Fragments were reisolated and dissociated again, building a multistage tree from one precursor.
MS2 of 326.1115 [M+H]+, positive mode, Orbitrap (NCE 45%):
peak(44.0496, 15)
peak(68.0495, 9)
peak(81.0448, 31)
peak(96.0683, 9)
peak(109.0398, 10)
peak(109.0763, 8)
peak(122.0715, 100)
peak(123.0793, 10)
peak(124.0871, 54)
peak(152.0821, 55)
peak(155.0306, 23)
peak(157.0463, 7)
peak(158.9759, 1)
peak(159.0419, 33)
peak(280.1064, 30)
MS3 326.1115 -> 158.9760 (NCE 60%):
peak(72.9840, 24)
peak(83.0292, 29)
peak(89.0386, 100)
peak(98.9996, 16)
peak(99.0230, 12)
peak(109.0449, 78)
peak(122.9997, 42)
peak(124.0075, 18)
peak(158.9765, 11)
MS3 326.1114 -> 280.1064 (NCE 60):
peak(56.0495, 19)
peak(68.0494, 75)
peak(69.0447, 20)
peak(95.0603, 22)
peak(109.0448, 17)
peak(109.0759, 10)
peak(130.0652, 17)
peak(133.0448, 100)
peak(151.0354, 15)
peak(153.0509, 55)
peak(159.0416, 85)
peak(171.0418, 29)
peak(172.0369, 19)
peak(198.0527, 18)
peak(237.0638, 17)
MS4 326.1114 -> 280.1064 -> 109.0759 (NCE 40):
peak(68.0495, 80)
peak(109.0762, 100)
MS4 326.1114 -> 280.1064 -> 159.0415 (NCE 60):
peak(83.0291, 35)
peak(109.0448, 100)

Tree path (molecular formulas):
C15H15F3N3O2+ -(CH2O2)-> C14H13F3N3+ -(C8H4F3N)-> C6H9N2+
C15H15F3N3O2+ -(CH2O2)-> C14H13F3N3+ -(C6H7N3)-> C8H6F3+
Q: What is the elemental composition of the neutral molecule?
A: C15H14F3N3O2
Q: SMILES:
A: O=C(C(O)c1cccc(C(F)(F)F)c1)N1CCn2ccnc2C1
